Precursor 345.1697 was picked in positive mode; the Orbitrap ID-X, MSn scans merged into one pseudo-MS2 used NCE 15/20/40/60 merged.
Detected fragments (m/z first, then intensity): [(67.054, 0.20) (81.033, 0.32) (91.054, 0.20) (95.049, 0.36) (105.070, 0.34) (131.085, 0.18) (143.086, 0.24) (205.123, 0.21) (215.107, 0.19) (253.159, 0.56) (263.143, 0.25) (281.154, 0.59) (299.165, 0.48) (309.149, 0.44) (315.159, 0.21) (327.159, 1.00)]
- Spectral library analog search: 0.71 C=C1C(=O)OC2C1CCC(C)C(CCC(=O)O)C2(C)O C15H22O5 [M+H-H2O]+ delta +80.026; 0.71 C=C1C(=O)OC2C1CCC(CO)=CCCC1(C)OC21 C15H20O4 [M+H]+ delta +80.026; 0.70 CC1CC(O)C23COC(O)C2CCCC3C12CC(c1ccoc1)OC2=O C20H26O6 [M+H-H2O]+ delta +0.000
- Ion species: [M+H-H2O]+
- What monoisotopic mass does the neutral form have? 362.1729
- What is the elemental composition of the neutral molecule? C20H26O6
- Assign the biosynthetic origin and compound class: Terpenoids; Diterpenoids; Colensane and Clerodane diterpenoids
- Groups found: lactone; alcohol; furan
- What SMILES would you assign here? CC1CC(O)C2(CO)C(CO)=CCCC2C12CC(c1ccoc1)OC2=O
- Natural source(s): Teucrium resupinatum, Teucrium polium, Teucrium botrys, Teucrium salviastrum and others
